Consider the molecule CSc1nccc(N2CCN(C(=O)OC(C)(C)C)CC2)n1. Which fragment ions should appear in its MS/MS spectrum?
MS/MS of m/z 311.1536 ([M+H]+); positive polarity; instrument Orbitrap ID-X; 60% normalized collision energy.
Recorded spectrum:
211.1009 / 1.000,
168.0585 / 0.968,
194.0742 / 0.155,
122.0707 / 0.087,
70.0647 / 0.059,
163.0973 / 0.045,
86.0959 / 0.041,
142.0430 / 0.029,
141.0476 / 0.026,
255.0910 / 0.024,
135.0787 / 0.023,
148.0864 / 0.022
